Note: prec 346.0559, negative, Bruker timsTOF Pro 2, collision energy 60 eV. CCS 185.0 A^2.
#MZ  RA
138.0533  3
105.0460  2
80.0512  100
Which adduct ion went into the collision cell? [M-H]-
State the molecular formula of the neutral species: C16H18BrN3O
What's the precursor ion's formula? C16H17BrN3O-
Fragment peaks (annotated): 80.0512 C5H6N-
Proposed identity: N-[1-(4-bromophenyl)pyrrolidin-3-yl]-2-methyl-1H-pyrrole-3-carboxamide
Structure, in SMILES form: Cc1[nH]ccc1C(=O)NC1CCN(c2ccc(Br)cc2)C1
